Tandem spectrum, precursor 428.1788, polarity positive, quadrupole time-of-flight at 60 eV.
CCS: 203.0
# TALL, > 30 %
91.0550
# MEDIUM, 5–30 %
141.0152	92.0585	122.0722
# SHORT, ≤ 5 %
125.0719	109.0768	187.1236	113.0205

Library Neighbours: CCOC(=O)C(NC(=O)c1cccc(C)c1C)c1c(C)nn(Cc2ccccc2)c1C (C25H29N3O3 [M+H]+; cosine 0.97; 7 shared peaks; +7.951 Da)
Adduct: [M+H]+
Candidate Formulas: C23H23F2N3O3 (+1.8 ppm), C15H22FN9O5 (-3.0 ppm), C21H31FNO3PS (-7.3 ppm), C22H31Cl2NO3 (+8.0 ppm); 145 CHNOPSFCl formulas within 10 ppm
Formula: C23H23F2N3O3
Precursor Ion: C23H24F2N3O3+
Fragments: 141.0152 C7H3F2O+
Name: ethyl 2-(1-benzyl-3,5-dimethyl-1H-pyrazol-4-yl)-2-[(2,4-difluorophenyl)formamido]acetate
Smiles: CCOC(=O)C(NC(=O)c1ccc(F)cc1F)c1c(C)nn(Cc2ccccc2)c1C
